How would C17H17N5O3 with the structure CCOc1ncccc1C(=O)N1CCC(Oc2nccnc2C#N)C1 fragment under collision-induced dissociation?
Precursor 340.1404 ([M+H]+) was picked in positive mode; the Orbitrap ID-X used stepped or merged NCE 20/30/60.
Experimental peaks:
- 70.065 Th / 11 = C4H8N+
- 80.049 Th / 4 = C5H6N+
- 112.039 Th / 13 = C5H6NO2+
- 122.023 Th / 47 = C6H4NO2+
- 122.060 Th / 5 = C7H8NO+
- 124.039 Th / 4 = C6H6NO2+
- 140.034 Th / 49
- 150.055 Th / 100 = C8H8NO2+
- 168.065 Th / 2
- 191.080 Th / 6
- 191.093 Th / 6 = C9H11N4O+
- 312.109 Th / 19 = C15H14N5O3+
- 340.140 Th / 12 = C17H18N5O3+
